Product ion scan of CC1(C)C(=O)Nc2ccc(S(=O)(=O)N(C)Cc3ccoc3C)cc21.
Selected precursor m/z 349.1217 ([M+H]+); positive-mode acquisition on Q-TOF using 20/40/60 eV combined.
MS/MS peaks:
mz,intensity,formula
224.0389,100,C10H10NO3S+
349.1242,72,C17H21N2O4S+
176.0700,63,
132.0815,58,C9H10N+
95.0489,37,C6H7O+
117.0579,37,C8H7N+
160.0768,25,C10H10NO+
267.0823,18,
